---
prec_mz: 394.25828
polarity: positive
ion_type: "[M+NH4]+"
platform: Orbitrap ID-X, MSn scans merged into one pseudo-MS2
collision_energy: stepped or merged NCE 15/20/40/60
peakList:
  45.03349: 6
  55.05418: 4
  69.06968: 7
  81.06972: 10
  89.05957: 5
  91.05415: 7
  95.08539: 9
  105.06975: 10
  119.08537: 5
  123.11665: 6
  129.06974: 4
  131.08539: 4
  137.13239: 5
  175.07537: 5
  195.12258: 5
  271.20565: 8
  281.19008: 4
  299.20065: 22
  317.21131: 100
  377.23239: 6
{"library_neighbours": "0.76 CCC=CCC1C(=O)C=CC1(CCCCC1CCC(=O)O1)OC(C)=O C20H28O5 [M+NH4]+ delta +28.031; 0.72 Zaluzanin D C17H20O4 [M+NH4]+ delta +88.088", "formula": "C22H32O5", "fragments": "317.21131 C20H29O3+, 299.20065 C20H27O2+, 81.06972 C6H9+", "rdbe": "7", "class": "Diterpenoids", "np_class": "Terpenoids / Diterpenoids", "groups": "carboxylic acid; ester; aldehyde", "smiles": "CC(=O)OCC(=CC(=O)O)CCC1C(C=O)=CCC2C(C)(C)CCCC12C", "reported_from": "Acritopappus confertus"}
